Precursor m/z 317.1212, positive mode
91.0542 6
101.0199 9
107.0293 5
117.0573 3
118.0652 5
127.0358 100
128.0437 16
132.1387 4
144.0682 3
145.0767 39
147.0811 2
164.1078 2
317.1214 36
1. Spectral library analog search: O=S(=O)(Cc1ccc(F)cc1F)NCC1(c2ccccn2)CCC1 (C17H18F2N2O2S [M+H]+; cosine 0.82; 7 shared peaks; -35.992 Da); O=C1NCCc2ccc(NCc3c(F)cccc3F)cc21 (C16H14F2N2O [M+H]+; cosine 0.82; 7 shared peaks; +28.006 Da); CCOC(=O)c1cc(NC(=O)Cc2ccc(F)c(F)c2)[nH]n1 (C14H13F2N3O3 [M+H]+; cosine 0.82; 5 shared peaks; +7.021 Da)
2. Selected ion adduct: [M+H]+
3. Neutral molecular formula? C16H14F2N4O
4. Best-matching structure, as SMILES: c1(F)ccc(CNc2ccc(-n3cc(CO)nn3)cc2)cc1F
5. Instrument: Bruker timsTOF Pro 2
6. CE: 20/40/60 eV combined
7. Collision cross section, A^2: 173.5
